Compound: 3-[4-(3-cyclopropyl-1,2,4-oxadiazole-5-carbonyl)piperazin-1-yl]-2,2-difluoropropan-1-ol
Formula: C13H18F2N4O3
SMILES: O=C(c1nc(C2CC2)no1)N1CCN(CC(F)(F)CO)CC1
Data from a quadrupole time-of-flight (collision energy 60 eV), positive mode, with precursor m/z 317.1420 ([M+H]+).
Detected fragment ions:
#Product m/z,RA
70.030,478
80.050,106
83.061,633
84.069,404
88.057,279
95.031,594
97.077,487
106.045,124
109.039,53
112.064,275
120.063,759
122.042,60
124.056,189
136.059,273
138.073,371
145.079,128
150.074,131
162.073,72
165.084,1000
178.091,121
